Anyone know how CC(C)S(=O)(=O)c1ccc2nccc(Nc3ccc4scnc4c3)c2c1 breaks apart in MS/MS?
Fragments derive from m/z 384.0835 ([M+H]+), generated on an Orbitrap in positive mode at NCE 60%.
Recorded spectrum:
342.037 ... 3
309.057 ... 8
278.075 ... 3
277.067 ... 100
276.060 ... 16
